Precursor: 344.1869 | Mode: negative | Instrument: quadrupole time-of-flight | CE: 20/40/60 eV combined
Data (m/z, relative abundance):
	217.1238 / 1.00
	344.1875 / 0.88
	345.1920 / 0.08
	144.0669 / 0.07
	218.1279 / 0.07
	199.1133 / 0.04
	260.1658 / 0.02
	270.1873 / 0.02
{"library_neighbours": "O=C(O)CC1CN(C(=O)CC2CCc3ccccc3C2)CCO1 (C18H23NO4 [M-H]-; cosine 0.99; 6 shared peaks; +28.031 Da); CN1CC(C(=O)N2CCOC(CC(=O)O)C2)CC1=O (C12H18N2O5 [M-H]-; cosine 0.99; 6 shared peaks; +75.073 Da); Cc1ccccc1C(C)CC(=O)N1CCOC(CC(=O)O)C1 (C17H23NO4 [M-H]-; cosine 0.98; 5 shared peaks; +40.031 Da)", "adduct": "[M-H]-", "neutral_mass": "345.1940", "candidate_formulas": "C11H29FN5O4P (+0.2 ppm), C20H27NO4 (+0.5 ppm), C10H28FN7O3S (-4.8 ppm), C10H26ClF2N9 (-7.5 ppm); 28 CHNOPSFCl formulas within 10 ppm", "formula": "C20H27NO4", "groups": "carboxylic acid, amide, benzene ring, morpholine", "smiles": "O1CCN(C(=O)CC2CCC(c3ccccc3)CC2)CC1CC(=O)O"}
